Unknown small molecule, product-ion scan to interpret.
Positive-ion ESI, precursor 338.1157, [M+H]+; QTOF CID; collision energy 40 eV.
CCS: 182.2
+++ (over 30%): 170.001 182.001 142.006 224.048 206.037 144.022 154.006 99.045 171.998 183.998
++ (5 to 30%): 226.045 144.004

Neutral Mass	337.1081
Precursor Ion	C17H21ClNO4+
Formula	C17H20ClNO4
Groups	carboxylic acid; amide; benzene ring; aryl chloride
Smiles	O=C(O)C1CC(C(=O)Nc2cc(Cl)ccc2OC2CCCC2)C1
Name	(1s,3s)-3-{[5-chloro-2-(cyclopentyloxy)phenyl]carbamoyl}cyclobutane-1-carboxylic acid
